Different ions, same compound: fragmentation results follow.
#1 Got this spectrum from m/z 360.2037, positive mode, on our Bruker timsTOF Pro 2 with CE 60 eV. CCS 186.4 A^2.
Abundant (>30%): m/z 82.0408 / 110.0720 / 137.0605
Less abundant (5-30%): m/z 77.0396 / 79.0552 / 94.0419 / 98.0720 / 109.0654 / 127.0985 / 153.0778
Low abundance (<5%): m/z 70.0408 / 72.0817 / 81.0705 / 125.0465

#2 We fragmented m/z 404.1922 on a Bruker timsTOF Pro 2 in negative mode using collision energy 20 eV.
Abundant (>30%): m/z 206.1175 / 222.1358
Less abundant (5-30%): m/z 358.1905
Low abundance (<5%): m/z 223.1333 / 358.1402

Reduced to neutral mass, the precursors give 359.1964 from 360.2037 as [M+H]+; 359.1940 from 404.1922 as [M+HCOO]-.
FORMULA: C18H25N5O3
FRAGMENTS: from the [M+H]+ precursor, 137.0605 C8H9O2+, 110.0720 C5H8N3+, 109.0654 C7H9O+, 98.0720 C4H8N3+, 82.0408 C3H4N3+
SMILES: CCn1ncnc1CNC(=O)N1Cc2ccc(OC)cc2OC(C)(C)C1
